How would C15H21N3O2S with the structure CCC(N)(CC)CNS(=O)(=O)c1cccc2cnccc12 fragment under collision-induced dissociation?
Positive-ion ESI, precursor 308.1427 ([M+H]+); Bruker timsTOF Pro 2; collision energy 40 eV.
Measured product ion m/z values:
- 128.0501 = 100
- 209.0383 = 31
- 156.0569 = 13
- 144.0457 = 8
- 146.0614 = 6
- 192.0122 = 6
- 84.0813 = 5
- 101.0392 = 5
- 130.0663 = 3
- 75.0244 = 2
CCS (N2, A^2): 173.8
